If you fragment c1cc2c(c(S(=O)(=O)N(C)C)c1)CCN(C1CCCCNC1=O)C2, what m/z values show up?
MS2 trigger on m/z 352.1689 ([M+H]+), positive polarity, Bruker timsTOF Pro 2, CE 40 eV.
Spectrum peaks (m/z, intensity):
peakList:
  84.081: 1.00  # C5H10N+
  86.097: 0.57  # C5H12N+
  112.076: 0.14  # C6H10NO+
  117.070: 0.06  # C9H9+
  130.066: 0.26  # C9H8N+
  170.097: 0.05  # C12H12N+
  176.017: 0.06  # C9H6NOS+
  194.028: 0.06  # C9H8NO2S+
  239.086: 0.07  # C11H15N2O2S+
  241.101: 0.14  # C11H17N2O2S+
  279.117: 0.07  # C14H19N2O2S+
  324.175: 0.14  # C16H26N3O2S+
